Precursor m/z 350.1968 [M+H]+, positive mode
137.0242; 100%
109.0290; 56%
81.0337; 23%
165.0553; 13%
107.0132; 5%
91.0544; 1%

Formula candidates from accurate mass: C12H24F5N5O (-1.7 ppm), C19H27NO5 (+1.7 ppm), C14H27F4NO4 (+5.4 ppm), C20H28FNOS (+5.6 ppm); 29 CHNOPSFCl formulas within 10 ppm. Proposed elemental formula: C19H27NO5. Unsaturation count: 7. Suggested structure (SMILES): CCOc1ccc(C(=O)OCC(=O)N2CCCCCC2)cc1OCC. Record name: 2-(azepan-1-yl)-2-oxoethyl 3,4-diethoxybenzoate. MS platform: Bruker timsTOF Pro 2. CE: 60 eV. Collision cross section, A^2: 192.8.
